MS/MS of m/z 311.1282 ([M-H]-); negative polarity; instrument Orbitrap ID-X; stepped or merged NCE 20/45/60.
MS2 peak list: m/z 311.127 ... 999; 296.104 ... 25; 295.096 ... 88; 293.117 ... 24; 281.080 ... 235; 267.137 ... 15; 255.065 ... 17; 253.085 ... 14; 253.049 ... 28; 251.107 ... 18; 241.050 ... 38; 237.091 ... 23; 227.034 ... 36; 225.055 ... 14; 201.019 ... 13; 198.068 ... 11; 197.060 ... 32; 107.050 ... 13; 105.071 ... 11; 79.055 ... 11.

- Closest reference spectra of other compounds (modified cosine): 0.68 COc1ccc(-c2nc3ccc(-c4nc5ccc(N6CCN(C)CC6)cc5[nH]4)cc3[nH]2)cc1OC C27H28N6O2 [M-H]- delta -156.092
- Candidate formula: C19H20O4
- Anyone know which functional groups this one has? phenol; benzene ring
- Translate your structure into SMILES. C=CC(C)(C)c1c2c(c(O)c3ccc(=O)oc13)C=CC(C)(C)O2
- Chemical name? nor-Dentatin
